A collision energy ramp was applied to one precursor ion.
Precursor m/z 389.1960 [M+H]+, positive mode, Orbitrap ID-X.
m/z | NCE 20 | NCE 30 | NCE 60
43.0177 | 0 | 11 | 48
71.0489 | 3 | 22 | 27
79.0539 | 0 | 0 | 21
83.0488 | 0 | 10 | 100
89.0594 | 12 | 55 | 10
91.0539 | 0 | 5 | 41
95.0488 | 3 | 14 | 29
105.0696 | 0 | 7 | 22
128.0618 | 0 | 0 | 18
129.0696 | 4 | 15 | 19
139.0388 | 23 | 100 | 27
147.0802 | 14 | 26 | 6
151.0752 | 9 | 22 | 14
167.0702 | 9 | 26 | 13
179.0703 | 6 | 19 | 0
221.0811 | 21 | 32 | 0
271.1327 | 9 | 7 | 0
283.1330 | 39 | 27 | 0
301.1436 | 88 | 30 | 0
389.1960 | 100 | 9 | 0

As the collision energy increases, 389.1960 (C22H29O6+) gives way to 83.0488 (C5H7O+) as the dominant ion.
Chemical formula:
C22H28O6
Write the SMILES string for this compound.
COc1cc(=O)oc(C=CC=CC=CC=CC2(C)OC(C)C(C)(O)C2O)c1C
Which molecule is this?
7-desmethylcitreoviridin
